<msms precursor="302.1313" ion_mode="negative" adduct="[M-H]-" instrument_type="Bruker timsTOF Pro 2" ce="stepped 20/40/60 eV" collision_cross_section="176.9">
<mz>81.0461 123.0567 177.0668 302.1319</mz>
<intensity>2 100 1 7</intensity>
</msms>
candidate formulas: C8H20ClF2N7O (-0.1 ppm), C16H18FN3O2 (+0.9 ppm), C11H19ClFN7 (+3.7 ppm), C15H23ClFNO2 (-5.1 ppm), C11H18F5N3O (+5.2 ppm); 28 CHNOPSFCl formulas within 10 ppm
formula: C16H18FN3O2
fragments: 123.0567 C6H7N2O-
smiles: c1(NC(=O)CCn2cnc(C)c(C)c2=O)ccc(C)c(F)c1
